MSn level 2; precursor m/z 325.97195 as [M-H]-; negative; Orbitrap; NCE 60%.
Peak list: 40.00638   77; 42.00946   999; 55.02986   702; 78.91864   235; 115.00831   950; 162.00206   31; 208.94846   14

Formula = C10H10BrN5OS
Smiles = Cn1nnnc1SCC(=O)Nc1cccc(Br)c1
Name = N-(3-bromophenyl)-2-[(1-methyl-1H-tetraazol-5-yl)sulfanyl]acetamide
